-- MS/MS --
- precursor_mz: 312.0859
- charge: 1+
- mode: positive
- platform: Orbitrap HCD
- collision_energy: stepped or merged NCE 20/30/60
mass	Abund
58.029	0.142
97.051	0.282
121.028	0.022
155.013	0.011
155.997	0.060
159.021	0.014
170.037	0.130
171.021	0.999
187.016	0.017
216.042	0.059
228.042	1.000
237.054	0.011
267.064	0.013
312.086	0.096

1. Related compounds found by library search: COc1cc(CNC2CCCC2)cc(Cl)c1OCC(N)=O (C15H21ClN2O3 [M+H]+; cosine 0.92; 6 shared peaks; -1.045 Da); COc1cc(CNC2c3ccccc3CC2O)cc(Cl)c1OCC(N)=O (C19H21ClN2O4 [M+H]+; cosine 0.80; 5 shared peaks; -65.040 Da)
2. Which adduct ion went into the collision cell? [M+H]+
3. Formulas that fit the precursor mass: C12H14ClN5O3 (+0.3 ppm), C11H14N5O4P (+0.9 ppm), C9H18Cl2F3N3O (+2.3 ppm), C7H15Cl2N9O (+3.1 ppm); 29 CHNOPSFCl formulas within 5 ppm
4. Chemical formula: C12H14ClN5O3
5. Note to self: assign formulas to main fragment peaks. 228.042 C10H11ClNO3+; 171.021 C8H8ClO2+; 97.051 C3H5N4+
6. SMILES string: COc1cc(CNc2ncn[nH]2)cc(Cl)c1OCC(N)=O
